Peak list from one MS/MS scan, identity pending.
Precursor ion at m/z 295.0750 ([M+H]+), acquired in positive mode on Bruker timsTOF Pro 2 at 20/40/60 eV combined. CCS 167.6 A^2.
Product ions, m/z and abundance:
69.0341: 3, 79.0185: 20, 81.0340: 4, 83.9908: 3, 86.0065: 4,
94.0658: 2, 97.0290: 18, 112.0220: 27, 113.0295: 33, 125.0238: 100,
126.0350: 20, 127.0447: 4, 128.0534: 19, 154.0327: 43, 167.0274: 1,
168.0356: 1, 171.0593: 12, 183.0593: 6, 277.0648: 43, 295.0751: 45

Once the [M+H]+ adduct is accounted for, M = 295.0750 - 1.0073 = 294.0677 Da.
How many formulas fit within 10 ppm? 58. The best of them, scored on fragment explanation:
C13H14N2O4S +1.0 ppm, 99%
C11H16F2N2OS2 +1.7 ppm, 88%
C12H16ClFO5 +2.4 ppm, 57%
C10H15FN2O5S -2.9 ppm, 87%
C8H15ClN6O2S +3.9 ppm, 66%
Peak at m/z 97.0290: consistent with C5H5O2+ from C13H14N2O4S, impossible for C11H16F2N2OS2.
The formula C13H14N2O4S best accounts for the observed fragments, at +1.0 ppm and RDBE 8.
How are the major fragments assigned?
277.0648 C13H13N2O3S+, loss of water (H2O)
154.0327 C7H8NOS+, loss of C6H7NO3
128.0534 C6H10NS+, loss of C7H5NO4
125.0238 C6H5O3+, loss of C7H10N2OS
113.0295 C5H7NS+, loss of C8H8NO4
112.0220 C5H6NS+, loss of C8H9NO4
79.0185 C5H3O+, loss of C8H12N2O3S
Pieces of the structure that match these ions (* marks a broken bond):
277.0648 *C(=O)c1ccc(CNC(=O)c2cnc(C(C)C)s2)o1
154.0327 *C(=O)c1cnc(C(C)C)s1
128.0534 *c1cnc(C(C)C)s1
125.0238 *Cc1ccc(C(=O)O)o1
The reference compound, CC(C)c1ncc(C(=O)NCc2ccc(C(=O)O)o2)s1, has the formula C13H14N2O4S.
